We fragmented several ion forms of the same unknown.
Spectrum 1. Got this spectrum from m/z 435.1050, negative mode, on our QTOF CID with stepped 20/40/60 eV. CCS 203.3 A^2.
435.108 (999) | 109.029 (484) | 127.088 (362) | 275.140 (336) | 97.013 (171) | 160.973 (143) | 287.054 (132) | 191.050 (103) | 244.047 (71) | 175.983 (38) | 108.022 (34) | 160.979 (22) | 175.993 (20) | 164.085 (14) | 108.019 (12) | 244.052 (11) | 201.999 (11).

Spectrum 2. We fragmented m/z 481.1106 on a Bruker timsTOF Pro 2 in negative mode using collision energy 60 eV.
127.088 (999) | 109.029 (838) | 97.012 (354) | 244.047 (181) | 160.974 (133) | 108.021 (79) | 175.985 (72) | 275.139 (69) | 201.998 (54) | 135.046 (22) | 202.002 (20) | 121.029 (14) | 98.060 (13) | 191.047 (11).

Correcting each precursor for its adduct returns 436.1123 from 435.1050 as [M-H]-, 436.1124 from 481.1106 as [M+HCOO]-.
Formula: C20H24N2O5S2
Fragments: from the [M+HCOO]- precursor, 244.047 C10H14NO2S2-; 160.974 C5H5O2S2-; 127.088 C6H11N2O-; 109.029 C6H5O2-; 97.012 C5H5S-
Smiles: Cc1ccc(S(=O)(=O)N2CCCC(C(=O)NCC3COc4ccccc4O3)C2)s1
